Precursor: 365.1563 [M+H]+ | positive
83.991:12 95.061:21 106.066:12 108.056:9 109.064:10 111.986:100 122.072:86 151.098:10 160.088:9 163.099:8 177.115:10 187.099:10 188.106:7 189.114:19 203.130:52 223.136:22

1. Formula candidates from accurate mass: C15H25F5O2S (-1.4 ppm), C17H23F3O5 (-2.0 ppm), C16H21FN6OS (+2.4 ppm), C8H17F5N10O (-4.6 ppm), C19H20N6S (+5.5 ppm); 83 CHNOPSFCl formulas within 10 ppm
2. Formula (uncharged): C16H21FN6OS
3. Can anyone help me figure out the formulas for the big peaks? 223.136 C11H16FN4+; 111.986 C4H2NOS+
4. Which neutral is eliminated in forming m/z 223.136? C5H6N2OS
5. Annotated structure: CN(CC1CC(F)CN1c1ccnc(N(C)C)n1)C(=O)c1cscn1
6. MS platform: Bruker timsTOF Pro 2
7. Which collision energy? 60 eV
8. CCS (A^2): 186.3
